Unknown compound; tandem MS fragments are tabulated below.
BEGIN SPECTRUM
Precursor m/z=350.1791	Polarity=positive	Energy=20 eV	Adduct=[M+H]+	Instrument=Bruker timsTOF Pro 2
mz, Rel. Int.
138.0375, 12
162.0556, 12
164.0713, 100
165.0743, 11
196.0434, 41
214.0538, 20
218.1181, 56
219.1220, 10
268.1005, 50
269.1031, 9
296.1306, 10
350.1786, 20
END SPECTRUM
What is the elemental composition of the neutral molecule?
C19H27NO3S
Tentative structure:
O=C(COCC1CC1)Nc1cccc(CS(=O)C2CCCCC2)c1
